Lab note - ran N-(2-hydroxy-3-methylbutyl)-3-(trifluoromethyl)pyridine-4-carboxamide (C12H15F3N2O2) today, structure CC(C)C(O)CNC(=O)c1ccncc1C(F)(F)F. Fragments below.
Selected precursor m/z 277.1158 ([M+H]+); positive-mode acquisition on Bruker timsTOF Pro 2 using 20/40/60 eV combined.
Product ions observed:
277.1175 100
148.0376 74
147.0295 25
128.0311 11
259.1060 7
149.0457 6
101.0201 6
231.1112 5
203.0431 5
189.0644 4
144.0262 3
79.0421 2
78.0347 2
102.0915 2
